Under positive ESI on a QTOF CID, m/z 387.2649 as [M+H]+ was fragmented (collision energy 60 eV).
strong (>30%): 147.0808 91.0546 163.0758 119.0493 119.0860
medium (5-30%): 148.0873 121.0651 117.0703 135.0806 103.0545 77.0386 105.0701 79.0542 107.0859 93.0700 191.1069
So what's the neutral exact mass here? 386.2569. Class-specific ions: 91.0546 = benzyl/tropylium, 77.0386 = phenyl. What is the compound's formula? C23H34N2O3. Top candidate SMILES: CCOc1cc2c(cc1CN1CCC(CN3CCCCC3=O)CC1)OC(C)C2.
